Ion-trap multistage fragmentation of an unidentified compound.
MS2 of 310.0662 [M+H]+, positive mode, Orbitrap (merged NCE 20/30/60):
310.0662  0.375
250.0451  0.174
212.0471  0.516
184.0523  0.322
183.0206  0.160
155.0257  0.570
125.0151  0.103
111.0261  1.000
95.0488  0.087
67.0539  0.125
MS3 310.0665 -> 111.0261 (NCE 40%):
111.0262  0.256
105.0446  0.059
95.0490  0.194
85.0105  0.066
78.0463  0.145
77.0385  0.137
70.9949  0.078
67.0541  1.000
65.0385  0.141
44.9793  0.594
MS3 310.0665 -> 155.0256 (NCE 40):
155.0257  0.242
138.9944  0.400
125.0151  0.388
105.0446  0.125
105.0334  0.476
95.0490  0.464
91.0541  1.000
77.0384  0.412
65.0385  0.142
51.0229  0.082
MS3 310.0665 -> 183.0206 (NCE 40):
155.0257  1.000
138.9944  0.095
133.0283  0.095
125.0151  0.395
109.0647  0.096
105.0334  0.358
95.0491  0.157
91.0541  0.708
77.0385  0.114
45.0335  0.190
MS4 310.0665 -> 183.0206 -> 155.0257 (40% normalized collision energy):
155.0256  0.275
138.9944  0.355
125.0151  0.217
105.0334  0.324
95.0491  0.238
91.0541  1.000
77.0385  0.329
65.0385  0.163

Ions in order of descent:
C15H17ClNO2S+ -(C9H10ClNO2)-> C6H7S+
C15H17ClNO2S+ -(C7H9NOS)-> C8H8ClO+
C15H17ClNO2S+ -(C6H9NS)-> C9H8ClO2+ -(CO)-> C8H8ClO+
Write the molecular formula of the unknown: C15H16ClNO2S. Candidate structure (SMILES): COC(=O)C(NCCc1cccs1)c1ccccc1Cl.
